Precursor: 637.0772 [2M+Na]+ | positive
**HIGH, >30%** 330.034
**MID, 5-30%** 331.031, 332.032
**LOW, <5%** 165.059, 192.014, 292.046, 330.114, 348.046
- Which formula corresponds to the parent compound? C10H9ClF3N5O
- Instrument: Bruker timsTOF Pro 2
- Energy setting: 60 eV
- CCS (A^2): 243.6
